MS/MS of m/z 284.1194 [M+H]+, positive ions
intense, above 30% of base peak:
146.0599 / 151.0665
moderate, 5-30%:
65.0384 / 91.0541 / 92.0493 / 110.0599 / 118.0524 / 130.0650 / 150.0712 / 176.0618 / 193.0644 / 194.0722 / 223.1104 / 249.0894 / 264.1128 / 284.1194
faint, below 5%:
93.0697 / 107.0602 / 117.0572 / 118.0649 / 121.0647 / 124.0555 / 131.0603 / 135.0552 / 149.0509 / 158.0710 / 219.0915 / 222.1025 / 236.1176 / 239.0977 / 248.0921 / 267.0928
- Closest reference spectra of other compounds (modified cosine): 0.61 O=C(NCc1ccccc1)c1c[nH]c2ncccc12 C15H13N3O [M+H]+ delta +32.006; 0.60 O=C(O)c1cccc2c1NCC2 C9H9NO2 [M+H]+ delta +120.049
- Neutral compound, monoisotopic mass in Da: 283.1121
- Empirical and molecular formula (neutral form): C16H14FN3O
- Ion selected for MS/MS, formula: C16H15FN3O+
- What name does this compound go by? afloqualone
- What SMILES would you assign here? Cc1ccccc1-n1c(CF)nc2ccc(N)cc2c1=O
- Instrument: Orbitrap ID-X
- Collision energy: 45% (normalized)
